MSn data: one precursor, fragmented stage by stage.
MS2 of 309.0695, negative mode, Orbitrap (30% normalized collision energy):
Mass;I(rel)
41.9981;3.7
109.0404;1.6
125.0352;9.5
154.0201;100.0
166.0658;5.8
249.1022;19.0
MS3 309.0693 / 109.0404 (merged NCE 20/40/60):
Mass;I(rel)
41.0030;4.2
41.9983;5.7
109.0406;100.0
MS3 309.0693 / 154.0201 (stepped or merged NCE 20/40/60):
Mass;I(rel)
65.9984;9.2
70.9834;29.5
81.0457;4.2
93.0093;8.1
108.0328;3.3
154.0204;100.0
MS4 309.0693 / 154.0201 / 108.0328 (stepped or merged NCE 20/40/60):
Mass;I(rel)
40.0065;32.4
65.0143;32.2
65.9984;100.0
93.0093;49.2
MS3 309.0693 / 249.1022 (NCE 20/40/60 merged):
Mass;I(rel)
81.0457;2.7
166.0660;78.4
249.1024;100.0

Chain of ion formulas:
C17H13N2O2S-, minus C12H8OS gives C5H5N2O-
C17H13N2O2S-, minus C11H7O gives C6H6N2OS-, minus CH2S gives C5H4N2O-
C17H13N2O2S-, minus COS gives C16H13N2O-
Question: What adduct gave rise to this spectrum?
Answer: [M-H]-
Question: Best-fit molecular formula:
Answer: C17H14N2O2S
Question: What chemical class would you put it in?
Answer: Benzenoids > Naphthalenes
Question: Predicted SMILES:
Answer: C(=O)(CSc1nc(=O)cc(C)[nH]1)c1cccc2ccccc12
